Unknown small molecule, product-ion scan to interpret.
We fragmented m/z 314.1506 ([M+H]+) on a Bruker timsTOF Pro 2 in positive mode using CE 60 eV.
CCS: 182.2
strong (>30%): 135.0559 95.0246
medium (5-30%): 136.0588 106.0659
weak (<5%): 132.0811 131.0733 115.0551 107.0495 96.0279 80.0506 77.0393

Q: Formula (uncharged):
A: C17H19N3O3
Q: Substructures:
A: carboxylic acid; amide; benzene ring; pyrazole
Q: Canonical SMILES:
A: CC(Cc1ccc(NC(=O)c2cnn(C3CC3)c2)cc1)C(=O)O
